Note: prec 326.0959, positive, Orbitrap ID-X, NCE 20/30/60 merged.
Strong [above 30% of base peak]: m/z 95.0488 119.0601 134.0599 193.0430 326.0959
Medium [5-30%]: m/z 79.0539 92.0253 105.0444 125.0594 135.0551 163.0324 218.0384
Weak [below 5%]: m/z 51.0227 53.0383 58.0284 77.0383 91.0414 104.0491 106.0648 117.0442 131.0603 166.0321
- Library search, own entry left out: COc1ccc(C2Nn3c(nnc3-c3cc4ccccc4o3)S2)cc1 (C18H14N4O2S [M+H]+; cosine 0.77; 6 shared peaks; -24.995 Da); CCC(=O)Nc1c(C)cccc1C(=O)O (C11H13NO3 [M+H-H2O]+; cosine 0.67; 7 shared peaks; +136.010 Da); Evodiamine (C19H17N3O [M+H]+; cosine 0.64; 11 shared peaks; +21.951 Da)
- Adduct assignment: [M+H]+
- Which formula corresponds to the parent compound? C17H15N3O2S
- What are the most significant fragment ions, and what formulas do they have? 218.0384 C10H8N3OS+; 193.0430 C9H9N2OS+; 163.0324 C8H7N2S+; 134.0599 C8H8NO+; 119.0601 C7H7N2+; 106.0648 C7H8N+; 95.0488 C6H7O+; 79.0539 C6H7+
- Structure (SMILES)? COc1ccc(C=NN=C2SCC(=O)N2c2ccccc2)cc1
